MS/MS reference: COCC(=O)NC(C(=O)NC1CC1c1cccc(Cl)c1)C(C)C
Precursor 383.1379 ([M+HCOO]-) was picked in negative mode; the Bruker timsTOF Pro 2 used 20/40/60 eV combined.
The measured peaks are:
strong (>30%): 337.1344 [C17H22ClN2O3-]
medium (5-30%): 128.0299 130.0660 [C9H8N-] 265.1109 [C14H18ClN2O-] 265.1189 266.1169 310.1246 [C16H21ClNO3-]
weak (<5%): 265.1070
CCS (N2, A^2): 194.5
